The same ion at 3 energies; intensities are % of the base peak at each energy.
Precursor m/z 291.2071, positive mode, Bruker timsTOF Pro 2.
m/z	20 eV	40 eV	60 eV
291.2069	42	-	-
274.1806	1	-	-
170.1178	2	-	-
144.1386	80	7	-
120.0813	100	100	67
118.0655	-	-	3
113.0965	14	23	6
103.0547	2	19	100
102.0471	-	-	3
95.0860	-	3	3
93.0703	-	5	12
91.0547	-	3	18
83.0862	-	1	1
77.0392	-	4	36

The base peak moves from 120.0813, C8H10N+, at the lowest energy to 103.0547, C8H7+, at the highest.
{"adduct": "[M+H]+", "formula": "C17H26N2O2", "smiles": "CN(CCC1CCOCC1)C(=O)C(N)Cc1ccccc1", "name": "2-amino-N-methyl-N-[2-(oxan-4-yl)ethyl]-3-phenylpropanamide"}
